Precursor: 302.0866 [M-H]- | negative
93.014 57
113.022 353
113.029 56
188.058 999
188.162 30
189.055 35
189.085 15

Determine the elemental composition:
C14H11F2N5O
What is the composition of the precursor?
C14H10F2N5O-
Write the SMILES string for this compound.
N#Cc1nccnc1NCCNC(=O)c1c(F)cccc1F
Instrument:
Bruker timsTOF Pro 2
Energy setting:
20 eV
Collision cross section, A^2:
175.7
